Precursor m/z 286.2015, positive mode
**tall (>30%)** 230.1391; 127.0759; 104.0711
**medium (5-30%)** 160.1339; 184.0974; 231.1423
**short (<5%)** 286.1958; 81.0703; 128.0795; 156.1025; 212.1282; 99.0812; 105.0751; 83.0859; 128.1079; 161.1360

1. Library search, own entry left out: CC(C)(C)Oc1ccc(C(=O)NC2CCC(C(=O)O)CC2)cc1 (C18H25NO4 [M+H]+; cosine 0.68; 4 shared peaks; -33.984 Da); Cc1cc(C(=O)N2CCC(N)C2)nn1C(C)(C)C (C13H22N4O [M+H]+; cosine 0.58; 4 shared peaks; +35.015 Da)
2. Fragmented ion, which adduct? [M+H]+
3. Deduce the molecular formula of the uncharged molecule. C15H27NO4
4. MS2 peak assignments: 230.1391 C11H20NO4+, 212.1282 C11H18NO3+, 184.0974 C9H14NO3+, 160.1339 C8H18NO2+, 156.1025 C8H14NO2+, 127.0759 C7H11O2+, 104.0711 C4H10NO2+, 81.0703 C6H9+
5. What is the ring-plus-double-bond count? 3
6. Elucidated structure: CCOC(=O)CN(C(=O)C1CCOC(C)C1)C(C)(C)C
7. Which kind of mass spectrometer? Bruker timsTOF Pro 2
8. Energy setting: 20 eV
9. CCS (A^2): 166.5
